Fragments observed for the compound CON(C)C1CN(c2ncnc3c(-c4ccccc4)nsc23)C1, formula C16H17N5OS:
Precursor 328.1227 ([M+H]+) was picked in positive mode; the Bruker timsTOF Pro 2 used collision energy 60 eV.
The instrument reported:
138.013 100, 104.050 84, 111.001 67, 241.055 60, 83.991 43, 135.997 41, 225.036 41, 212.029 25, 187.033 21, 77.039 21, 214.044 18, 163.008 16, 160.022 10, 240.047 9, 185.017 6, 108.986 6, 94.040 6, 253.055 6, 79.054 5, 170.072 5
CCS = 176.4
